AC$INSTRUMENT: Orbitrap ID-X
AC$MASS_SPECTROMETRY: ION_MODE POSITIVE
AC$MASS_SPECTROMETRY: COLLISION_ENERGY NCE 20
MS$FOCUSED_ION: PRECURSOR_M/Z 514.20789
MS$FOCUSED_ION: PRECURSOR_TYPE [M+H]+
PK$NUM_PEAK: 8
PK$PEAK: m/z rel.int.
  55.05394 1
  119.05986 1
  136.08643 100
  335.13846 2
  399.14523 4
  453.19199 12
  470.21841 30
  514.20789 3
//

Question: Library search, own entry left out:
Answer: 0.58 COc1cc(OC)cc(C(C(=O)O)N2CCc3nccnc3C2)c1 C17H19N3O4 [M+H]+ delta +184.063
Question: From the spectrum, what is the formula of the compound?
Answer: C28H27N5O5
Question: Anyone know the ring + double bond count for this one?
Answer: 18
Question: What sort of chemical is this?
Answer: Anilides
Question: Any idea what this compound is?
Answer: Avoralstat
Question: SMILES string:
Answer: C=Cc1cc(C(=O)Nc2ccc(C(=N)N)cc2)c(-c2ccc(C(=O)NCC3CC3)nc2C(=O)O)cc1OC
